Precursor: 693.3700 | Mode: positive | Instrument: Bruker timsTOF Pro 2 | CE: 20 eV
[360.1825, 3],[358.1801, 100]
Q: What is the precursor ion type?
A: [2M+Na]+
Q: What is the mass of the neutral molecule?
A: 335.1897
Q: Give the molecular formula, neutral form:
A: C19H26FNO3
